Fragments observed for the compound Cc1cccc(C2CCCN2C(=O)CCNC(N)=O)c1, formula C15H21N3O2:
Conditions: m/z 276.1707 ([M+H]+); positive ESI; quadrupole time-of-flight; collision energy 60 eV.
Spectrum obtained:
105.071: 100 <C8H9+>
130.078: 63 <C10H10+>
129.070: 48 <C10H9+>
115.055: 39 <C9H7+>
117.070: 27 <C9H9+>
91.055: 26 <C7H7+>
128.063: 22 <C10H8+>
145.102: 22 <C11H13+>
